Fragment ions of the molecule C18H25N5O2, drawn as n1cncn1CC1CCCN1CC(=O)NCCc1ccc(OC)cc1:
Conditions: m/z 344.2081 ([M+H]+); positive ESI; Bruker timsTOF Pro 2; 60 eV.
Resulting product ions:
mz,intensity,formula
77.0396,54,C6H5+
79.0555,69,C6H7+
81.0580,50,C5H7N+
96.0815,999,C6H10N+
103.0550,82,C8H7+
105.0707,195,C8H9+
121.0657,122,C8H9O+
135.0811,304,C9H11O+
